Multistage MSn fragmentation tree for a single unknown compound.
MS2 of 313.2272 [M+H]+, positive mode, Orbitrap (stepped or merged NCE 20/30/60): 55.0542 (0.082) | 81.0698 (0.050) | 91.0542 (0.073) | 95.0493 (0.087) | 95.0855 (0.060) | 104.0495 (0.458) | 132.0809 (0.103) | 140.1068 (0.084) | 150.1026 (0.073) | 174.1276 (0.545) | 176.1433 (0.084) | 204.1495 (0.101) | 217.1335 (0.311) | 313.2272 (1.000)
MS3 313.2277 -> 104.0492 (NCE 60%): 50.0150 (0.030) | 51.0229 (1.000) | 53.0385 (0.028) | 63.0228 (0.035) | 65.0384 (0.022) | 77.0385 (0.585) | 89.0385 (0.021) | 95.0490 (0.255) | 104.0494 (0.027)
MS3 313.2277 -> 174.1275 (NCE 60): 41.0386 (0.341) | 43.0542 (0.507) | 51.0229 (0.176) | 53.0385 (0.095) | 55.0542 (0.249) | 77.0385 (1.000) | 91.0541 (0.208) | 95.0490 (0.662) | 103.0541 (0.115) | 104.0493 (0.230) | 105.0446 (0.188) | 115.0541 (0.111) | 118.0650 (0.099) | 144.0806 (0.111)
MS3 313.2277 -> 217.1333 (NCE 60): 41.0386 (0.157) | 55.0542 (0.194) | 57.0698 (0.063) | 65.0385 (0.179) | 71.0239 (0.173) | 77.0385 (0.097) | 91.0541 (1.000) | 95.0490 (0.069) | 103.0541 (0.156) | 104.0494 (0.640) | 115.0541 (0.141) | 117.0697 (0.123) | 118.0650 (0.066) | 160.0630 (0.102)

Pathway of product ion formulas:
C20H29N2O+ -(C13H23NO)-> C7H6N+
C20H29N2O+ -(C8H13NO)-> C12H16N+
C20H29N2O+ -(C7H12)-> C13H17N2O+
Question: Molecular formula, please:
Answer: C20H28N2O
Question: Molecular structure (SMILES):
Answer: CCCCCC(=NNC(=O)C1C2CCCCC21)c1ccccc1
